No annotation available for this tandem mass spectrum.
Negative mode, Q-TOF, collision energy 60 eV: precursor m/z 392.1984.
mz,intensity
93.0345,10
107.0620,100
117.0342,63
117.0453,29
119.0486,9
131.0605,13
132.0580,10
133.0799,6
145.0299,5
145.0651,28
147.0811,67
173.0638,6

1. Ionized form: [M-H]-
2. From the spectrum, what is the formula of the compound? C23H27N3O3
3. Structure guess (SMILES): NC(=O)C1CCN(c2ccccc2NC(=O)CC2CCOc3ccccc32)CC1
